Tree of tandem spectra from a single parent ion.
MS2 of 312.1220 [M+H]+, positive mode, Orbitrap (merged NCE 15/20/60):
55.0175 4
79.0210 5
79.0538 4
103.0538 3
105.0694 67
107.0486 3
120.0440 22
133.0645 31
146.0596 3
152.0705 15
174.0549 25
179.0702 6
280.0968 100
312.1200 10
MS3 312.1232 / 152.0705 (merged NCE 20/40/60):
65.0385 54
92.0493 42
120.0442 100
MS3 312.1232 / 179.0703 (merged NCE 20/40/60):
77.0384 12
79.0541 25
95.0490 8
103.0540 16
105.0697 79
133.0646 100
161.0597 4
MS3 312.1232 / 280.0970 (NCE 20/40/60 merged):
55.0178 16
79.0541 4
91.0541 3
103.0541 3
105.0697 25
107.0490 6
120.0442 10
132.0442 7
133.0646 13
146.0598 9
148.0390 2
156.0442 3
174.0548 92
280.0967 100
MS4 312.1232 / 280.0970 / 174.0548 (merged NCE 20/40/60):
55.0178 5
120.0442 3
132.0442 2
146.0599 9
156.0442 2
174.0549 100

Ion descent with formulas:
C18H18NO4+, minus C10H8O2 gives C8H10NO2+
C18H18NO4+, minus CH4O gives C17H14NO3+, minus C7H6O gives C10H8NO2+
FORMULA	C18H17NO4
SMILES	COC(=O)c1ccccc1NC(=O)C1COc2ccccc2C1
